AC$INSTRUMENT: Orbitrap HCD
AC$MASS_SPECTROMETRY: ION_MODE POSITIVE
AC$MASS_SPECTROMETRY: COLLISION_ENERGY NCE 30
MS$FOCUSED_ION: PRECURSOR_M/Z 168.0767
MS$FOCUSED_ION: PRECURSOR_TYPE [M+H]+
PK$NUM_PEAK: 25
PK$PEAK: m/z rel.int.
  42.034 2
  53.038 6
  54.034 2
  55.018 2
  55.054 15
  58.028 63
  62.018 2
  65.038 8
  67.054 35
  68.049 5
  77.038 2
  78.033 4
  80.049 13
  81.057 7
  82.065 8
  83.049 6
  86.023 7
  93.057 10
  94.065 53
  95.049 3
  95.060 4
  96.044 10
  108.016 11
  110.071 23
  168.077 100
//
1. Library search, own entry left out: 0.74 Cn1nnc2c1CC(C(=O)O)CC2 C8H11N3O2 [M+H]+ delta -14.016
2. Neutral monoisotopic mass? 167.0695
3. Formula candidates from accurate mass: C7H9N3O2 (-0.3 ppm)
4. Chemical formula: C7H9N3O2
5. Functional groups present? carboxylic acid
6. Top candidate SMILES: O=C(O)Cn1cc(C2CC2)nn1
